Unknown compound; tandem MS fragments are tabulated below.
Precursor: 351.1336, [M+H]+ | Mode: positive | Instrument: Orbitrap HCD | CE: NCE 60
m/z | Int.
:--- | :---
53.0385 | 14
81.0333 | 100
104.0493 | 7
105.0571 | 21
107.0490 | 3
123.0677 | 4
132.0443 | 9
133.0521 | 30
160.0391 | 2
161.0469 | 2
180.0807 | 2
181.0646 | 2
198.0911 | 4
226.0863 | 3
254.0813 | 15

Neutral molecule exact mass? 350.1267
Which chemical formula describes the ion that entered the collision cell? C20H19N2O4+
Assigned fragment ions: 254.0813 C15H12NO3+, 133.0521 C8H7NO+, 132.0443 C8H6NO+, 123.0677 C7H9NO+, 105.0571 C7H7N+, 104.0493 C7H6N+, 81.0333 C5H5O+, 53.0385 C4H5+
Propose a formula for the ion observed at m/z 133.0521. C8H7NO+
Proposed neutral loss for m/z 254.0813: C5H7NO
Give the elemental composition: C20H18N2O4
IHD? 13
Which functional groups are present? amide, benzene ring, furan
Putative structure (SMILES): O=C(COc1ccccc1)Nc1cccc(C(=O)NCc2ccco2)c1
Known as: N-(2-furylmethyl)-3-[(phenoxyacetyl)amino]benzamide
